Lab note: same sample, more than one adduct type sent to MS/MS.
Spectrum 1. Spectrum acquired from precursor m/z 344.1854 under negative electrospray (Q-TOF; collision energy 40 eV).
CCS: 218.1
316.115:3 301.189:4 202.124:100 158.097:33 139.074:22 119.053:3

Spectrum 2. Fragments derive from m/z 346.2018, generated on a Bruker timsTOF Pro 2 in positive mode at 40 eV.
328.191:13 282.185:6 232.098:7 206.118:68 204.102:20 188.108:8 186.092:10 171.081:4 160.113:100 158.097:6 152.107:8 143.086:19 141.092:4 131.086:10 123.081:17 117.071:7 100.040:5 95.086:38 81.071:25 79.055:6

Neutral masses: 345.1927 from 344.1854 as [M-H]-; 345.1945 from 346.2018 as [M+H]+.
What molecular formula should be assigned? C20H27NO4
Give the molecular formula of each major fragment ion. from the [M-H]- precursor, 202.124 C13H16NO-; 158.097 C11H12N-
Predicted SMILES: CC1CCC(CCC(=O)N2CCC(C(=O)O)(c3ccccc3)CC2)O1
